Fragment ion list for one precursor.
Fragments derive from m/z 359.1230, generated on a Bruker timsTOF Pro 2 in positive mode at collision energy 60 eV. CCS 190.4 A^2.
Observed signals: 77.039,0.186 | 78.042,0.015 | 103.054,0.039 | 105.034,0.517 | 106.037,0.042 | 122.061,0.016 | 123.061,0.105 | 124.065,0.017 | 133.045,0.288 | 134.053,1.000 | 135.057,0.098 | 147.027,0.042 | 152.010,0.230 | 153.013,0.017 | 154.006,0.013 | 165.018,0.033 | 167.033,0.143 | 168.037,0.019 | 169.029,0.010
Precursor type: [M+H]+. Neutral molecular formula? C19H19FN2O2S. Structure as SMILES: O=C(CCNC(=O)c1ccccc1)NC1CCSc2c(F)cccc21. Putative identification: N-(8-fluoro-3,4-dihydro-2H-1-benzothiopyran-4-yl)-3-(phenylformamido)propanamide.
